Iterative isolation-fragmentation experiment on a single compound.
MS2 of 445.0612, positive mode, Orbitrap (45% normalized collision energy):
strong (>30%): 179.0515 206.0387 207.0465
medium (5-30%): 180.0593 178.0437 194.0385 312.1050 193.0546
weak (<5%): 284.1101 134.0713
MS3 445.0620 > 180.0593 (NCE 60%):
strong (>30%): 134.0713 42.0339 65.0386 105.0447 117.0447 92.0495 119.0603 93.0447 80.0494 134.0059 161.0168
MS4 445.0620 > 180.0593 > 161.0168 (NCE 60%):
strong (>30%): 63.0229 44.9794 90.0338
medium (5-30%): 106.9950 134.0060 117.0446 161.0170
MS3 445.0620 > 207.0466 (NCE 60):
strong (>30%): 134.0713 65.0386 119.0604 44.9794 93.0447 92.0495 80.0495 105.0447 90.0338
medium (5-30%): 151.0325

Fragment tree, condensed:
C17H16F3N4O3S2+ -(C9H6F3NO3S)-> C8H10N3S+ -(H5N)-> C8H5N2S+
1. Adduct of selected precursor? [M+H]+
2. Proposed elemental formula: C17H15F3N4O3S2
3. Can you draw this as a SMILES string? Cc1nnc2sc(C(=O)NCc3ccc(S(=O)(=O)C(F)(F)F)cc3)c(N)c2c1C
